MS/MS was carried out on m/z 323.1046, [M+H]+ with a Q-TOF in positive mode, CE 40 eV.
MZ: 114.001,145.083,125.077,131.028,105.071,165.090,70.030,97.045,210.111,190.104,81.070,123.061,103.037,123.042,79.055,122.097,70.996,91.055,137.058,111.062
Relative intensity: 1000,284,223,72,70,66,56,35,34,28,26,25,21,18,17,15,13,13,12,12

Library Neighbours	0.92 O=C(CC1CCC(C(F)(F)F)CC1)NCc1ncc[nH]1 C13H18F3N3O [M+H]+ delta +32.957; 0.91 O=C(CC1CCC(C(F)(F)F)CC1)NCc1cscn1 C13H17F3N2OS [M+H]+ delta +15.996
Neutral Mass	322.0963
Formula	C13H17F3N2O2S
Fragments	210.111 C9H15F3NO+, 165.090 C8H12F3+, 145.083 C8H11F2+, 97.045 C6H6F+, 70.030 C3H4NO+
Smiles	O=C(CC1CCC(C(F)(F)F)CC1)NCc1csc(=O)[nH]1
